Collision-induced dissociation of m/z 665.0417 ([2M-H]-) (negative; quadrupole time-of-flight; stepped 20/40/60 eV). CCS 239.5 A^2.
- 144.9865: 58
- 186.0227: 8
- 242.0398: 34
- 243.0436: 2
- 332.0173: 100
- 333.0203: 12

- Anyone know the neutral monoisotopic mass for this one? 333.0238
- Composition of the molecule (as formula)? C13H13ClFNO4S
- Ring/double-bond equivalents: 7
